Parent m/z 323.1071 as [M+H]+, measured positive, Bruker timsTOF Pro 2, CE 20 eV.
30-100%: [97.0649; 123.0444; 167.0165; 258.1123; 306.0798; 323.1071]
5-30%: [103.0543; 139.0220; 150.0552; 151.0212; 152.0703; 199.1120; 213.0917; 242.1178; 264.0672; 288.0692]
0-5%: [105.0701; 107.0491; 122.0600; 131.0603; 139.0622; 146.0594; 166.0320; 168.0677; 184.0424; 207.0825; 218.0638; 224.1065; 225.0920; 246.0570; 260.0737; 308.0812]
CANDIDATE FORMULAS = C8H15F5N6S (-0.3 ppm), C18H17F3S (-1.5 ppm), C15H18N2O4S (+3.4 ppm), C9H20F2N2O6S (-3.7 ppm), C16H19FN2S2 (+7.6 ppm); 72 CHNOPSFCl formulas within 10 ppm
FORMULA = C15H18N2O4S
PRECURSOR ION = C15H19N2O4S+
SMILES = Cc1cc(C(=O)NCCc2ccc(S(N)(=O)=O)cc2)c(C)o1
